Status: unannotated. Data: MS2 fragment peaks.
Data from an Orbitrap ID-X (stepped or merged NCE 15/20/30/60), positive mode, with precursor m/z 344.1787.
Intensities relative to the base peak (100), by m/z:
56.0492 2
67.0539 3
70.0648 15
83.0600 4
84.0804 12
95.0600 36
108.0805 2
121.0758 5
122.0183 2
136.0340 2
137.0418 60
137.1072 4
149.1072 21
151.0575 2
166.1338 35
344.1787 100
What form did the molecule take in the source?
[M+H]+
Theoretical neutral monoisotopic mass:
343.1718
PRECURSOR_FORMULA:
C19H26N3OS+
Major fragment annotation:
166.1338 C9H16N3+, 137.0418 C8H9S+, 95.0600 C5H7N2+
Fragment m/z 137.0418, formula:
C8H9S+
Lost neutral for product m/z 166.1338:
C10H10OS
Peaks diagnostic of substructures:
84.0804 = tetrahydropyridinium (piperidine type)
From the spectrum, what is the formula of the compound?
C19H25N3OS
Double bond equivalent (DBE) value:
9
Q: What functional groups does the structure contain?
amide, thioether, benzene ring, piperidine, pyrazole
Output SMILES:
C(Cc1ccc(SC)cc1)C(=O)N1CCCC(c2cnn(C)c2)C1
